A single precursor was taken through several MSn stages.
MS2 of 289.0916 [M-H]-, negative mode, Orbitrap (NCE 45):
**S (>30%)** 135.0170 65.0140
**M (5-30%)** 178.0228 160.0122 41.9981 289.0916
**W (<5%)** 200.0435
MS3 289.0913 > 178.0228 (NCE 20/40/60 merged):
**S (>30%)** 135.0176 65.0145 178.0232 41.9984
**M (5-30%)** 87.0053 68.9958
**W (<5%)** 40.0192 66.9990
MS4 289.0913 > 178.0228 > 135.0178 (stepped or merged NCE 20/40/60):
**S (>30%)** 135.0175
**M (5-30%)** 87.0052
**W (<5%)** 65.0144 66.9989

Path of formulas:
C11H12F3N4O2- -(C6H9NO)-> C5H3F3N3O- -(CHNO)-> C4H2F3N2-
FORMULA	C11H13F3N4O2
NAME	1-[3-(trifluoromethyl)-1H-pyrazole-5-carbonyl]piperidine-3-carboxamide
SMILES	NC(=O)C1CCCN(C(=O)c2cc(C(F)(F)F)[nH]n2)C1
